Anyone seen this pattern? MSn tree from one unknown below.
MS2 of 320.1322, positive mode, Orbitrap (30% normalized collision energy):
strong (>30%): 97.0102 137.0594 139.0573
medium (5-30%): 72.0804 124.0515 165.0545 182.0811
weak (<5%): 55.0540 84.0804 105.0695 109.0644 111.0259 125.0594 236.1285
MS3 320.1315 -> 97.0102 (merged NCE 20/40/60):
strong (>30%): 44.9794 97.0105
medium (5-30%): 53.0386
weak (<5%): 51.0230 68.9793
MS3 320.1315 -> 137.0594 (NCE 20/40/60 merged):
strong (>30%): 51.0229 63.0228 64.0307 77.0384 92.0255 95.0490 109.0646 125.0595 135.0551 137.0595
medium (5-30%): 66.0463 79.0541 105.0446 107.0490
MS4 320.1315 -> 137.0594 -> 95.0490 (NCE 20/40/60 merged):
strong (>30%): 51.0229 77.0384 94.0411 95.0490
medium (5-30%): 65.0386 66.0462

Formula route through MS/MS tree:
C17H22NO3S+ -(C9H13NOS)-> C8H9O2+ -(C2H2O)-> C6H7O+
Adduct	[M+H]+
Formula	C17H21NO3S
Smiles	COc1ccc(OCC(=O)NCC(C)(C)c2ccsc2)cc1
